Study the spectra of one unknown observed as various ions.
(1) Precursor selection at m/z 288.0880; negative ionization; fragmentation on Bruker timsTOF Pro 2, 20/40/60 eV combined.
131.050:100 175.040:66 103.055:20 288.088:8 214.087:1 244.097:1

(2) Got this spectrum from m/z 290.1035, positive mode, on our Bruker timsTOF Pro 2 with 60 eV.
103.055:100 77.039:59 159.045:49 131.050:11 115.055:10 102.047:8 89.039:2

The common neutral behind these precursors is 289.0953 from 288.0880 as [M-H]-, 289.0962 from 290.1035 as [M+H]+.
What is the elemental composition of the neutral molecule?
C15H15NO5
What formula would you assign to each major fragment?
from the [M-H]- precursor, 131.050 C9H7O-; 103.055 C8H7-
Translate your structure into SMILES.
Cc1c(C(=O)N2CCOCC2C(=O)O)oc2ccccc12
